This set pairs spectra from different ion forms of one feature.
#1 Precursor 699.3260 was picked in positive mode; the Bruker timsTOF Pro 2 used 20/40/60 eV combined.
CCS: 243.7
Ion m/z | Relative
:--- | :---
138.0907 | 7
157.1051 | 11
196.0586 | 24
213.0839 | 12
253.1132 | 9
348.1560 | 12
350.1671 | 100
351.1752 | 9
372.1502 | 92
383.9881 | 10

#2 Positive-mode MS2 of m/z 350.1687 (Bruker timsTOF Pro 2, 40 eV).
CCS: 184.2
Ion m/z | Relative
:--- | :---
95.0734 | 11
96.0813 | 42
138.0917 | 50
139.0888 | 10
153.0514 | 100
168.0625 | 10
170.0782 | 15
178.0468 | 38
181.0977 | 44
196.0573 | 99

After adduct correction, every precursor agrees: 349.1594 from 699.3260 as [2M+H]+, 349.1614 from 350.1687 as [M+H]+.
Formula	C18H21F2N3O2
Fragments	from the [2M+H]+ precursor, 350.1671 C18H22F2N3O2+; 213.0839 C10H11F2N2O+; 138.0907 C8H12NO+
Smiles	CCC(NC(=O)N1CCc2c(F)ccc(F)c2C1)c1c(C)noc1C
